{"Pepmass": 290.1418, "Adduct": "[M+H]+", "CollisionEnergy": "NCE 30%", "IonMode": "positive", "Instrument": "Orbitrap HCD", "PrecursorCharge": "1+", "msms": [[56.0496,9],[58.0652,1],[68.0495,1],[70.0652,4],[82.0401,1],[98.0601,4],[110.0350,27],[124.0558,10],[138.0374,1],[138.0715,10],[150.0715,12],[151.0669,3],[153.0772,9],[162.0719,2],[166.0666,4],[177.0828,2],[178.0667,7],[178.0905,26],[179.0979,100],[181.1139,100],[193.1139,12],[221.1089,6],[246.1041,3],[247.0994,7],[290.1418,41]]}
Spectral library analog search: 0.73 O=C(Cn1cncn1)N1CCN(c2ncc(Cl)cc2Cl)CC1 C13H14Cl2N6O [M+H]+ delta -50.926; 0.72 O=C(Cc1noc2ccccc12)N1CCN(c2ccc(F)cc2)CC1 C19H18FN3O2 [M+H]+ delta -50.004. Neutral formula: C14H16FN5O. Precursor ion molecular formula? C14H17FN5O+. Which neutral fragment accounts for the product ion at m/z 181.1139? C4H3N3O. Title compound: 1-[4-(2-fluorophenyl)piperazin-1-yl]-2-(1H-1,2,4-triazol-1-yl)ethan-1-one. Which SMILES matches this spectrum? O=C(Cn1cncn1)N1CCN(c2ccccc2F)CC1.
